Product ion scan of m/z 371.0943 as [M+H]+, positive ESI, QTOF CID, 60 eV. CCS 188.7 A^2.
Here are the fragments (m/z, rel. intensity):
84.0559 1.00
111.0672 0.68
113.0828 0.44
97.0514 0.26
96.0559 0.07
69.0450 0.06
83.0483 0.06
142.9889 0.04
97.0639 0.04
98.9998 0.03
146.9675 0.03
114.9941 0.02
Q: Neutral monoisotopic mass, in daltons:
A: 370.0866
Q: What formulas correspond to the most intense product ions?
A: 113.0828 C4H9N4+; 111.0672 C4H7N4+; 98.9998 C5H4Cl+; 97.0514 C3H5N4+; 96.0559 C4H6N3+; 84.0559 C3H6N3+; 83.0483 C5H7O+
Q: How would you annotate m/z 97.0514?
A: C3H5N4+
Q: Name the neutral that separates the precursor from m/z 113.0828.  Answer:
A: C11H11ClO3S
Q: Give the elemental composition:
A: C15H19ClN4O3S
Q: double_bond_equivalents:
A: 8
Q: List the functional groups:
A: sulfonamide; benzene ring; aryl chloride
Q: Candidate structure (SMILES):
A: Cn1nncc1CNS(=O)(=O)c1cc(Cl)ccc1OCCC1CC1
